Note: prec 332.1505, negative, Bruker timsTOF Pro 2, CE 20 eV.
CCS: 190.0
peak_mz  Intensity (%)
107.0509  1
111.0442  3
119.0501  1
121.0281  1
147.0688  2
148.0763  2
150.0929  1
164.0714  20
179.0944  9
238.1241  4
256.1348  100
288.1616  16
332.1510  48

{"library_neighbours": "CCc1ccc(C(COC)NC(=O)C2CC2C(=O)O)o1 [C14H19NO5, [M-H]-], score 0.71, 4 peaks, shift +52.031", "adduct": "[M-H]-", "neutral_mass": "333.1576", "formula": "C18H23NO5", "fragments": "288.1616 C17H22NO3-; 256.1348 C16H18NO2-; 238.1241 C16H16NO-; 164.0714 C9H10NO2-; 111.0442 C6H7O2-", "groups": "carboxylic acid; methoxy; tertiary amine; pyrrolidine; furan", "smiles": "COCc1ccc(C2CCCN2C(C)c2cc(C)c(C(=O)O)o2)o1"}
